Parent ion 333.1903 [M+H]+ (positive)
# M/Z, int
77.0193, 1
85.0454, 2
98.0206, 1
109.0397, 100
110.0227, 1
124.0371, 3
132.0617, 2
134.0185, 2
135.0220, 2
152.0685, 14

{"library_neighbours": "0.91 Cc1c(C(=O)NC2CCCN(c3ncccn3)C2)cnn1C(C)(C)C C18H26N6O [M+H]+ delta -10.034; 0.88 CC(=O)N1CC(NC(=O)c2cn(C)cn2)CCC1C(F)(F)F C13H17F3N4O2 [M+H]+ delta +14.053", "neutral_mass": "332.1824", "candidate_formulas": "C15H23F3N4O (+1.9 ppm), C17H29FO3S (+2.6 ppm), C14H28ClF3N2O (-3.6 ppm); 28 CHNOPSFCl formulas within 10 ppm", "formula": "C15H23F3N4O", "smiles": "Cc1cc(C(=O)N2CC(N)CCC2C(F)(F)F)nn1C(C)(C)C", "name": "1-(1-tert-butyl-5-methyl-1H-pyrazole-3-carbonyl)-6-(trifluoromethyl)piperidin-3-amine", "instrument": "Bruker timsTOF Pro 2", "collision_energy": "60 eV", "ccs": "176.0"}
